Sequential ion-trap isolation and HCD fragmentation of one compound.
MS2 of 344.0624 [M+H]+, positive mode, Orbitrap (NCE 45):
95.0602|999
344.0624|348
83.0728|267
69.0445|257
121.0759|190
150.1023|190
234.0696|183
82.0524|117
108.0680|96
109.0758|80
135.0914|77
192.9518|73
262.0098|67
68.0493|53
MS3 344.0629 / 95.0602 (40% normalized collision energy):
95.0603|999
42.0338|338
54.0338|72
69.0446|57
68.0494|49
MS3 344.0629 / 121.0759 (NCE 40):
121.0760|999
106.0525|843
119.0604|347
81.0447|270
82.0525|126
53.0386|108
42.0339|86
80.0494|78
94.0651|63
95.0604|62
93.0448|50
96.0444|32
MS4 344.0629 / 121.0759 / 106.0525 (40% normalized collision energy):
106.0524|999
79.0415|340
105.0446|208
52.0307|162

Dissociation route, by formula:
C14H16ClFN3O2S+, minus C9H9ClFNO2S gives C5H7N2+
C14H16ClFN3O2S+, minus C7H7ClFNO2S gives C7H9N2+, minus CH3 gives C6H6N2+
Formula:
C14H15ClFN3O2S
Give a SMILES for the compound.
O=S(=O)(c1cc(Cl)ccc1F)N1CCCC(c2ncc[nH]2)C1
